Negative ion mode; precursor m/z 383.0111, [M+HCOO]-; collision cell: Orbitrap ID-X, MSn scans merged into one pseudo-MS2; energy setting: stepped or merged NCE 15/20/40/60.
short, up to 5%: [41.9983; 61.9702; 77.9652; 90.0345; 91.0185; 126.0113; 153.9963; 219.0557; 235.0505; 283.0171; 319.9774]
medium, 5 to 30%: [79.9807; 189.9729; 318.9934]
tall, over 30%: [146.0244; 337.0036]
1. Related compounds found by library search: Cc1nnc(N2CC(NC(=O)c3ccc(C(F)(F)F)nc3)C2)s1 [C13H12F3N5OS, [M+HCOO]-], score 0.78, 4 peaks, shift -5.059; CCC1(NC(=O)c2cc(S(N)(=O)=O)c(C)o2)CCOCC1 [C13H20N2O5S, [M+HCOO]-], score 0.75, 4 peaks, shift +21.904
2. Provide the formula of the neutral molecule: C14H11ClN2O4S
3. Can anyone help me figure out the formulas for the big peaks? 318.9934 C14H8ClN2O3S-, 189.9729 C6H5ClNO2S-, 153.9963 C6H4NO2S-, 146.0244 C8H4NO2-, 79.9807 H2NO2S-, 77.9652 NO2S-, 61.9702 NOS-
4. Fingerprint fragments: 41.9983 = cyanate
5. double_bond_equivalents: 10
6. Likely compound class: Isoindoles and derivatives / Isoindolines
7. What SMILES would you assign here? NS(=O)(=O)c1cc(C2(O)NC(=O)c3ccccc32)ccc1Cl
8. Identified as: chlorthalidone
